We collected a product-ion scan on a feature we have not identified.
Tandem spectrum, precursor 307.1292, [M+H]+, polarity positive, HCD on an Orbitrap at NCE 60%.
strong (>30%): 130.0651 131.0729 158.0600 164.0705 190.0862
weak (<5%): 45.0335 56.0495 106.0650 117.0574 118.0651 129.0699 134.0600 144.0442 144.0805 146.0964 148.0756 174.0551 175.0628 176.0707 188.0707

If [M+H]+ is correct, the neutral compound is 307.1292 - 1.0073 = 306.1219 Da.
23 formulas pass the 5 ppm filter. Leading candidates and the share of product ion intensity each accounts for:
C15H18N2O5 +1.1 ppm, 100%
C13H20F2N2O2S +1.9 ppm, 40%
C16H14N6O -3.2 ppm, 49%
C8H16ClFN10 -4.2 ppm, 46%
C9H19N6O4P +4.5 ppm, 88%
The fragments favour C15H18N2O5 (+1.1 ppm; RDBE 8).
Subformula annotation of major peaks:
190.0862 C11H12NO2+, loss of C4H7NO3
164.0705 C9H10NO2+, loss of C6H9NO3
158.0600 C10H8NO+, loss of C5H11NO4
131.0729 C9H9N+, loss of C6H10NO5
130.0651 C9H8N+, loss of C6H11NO5
For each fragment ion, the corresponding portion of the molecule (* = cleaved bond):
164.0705 *Cc1cc(C(=O)OC)ccc1N*
158.0600 *c1ccc2c(c1)CCC(*)C(=O)N2
Annotation: COC(=O)c1ccc2c(c1)CCC(NC(=O)C(C)O)C(=O)N2, C15H18N2O5
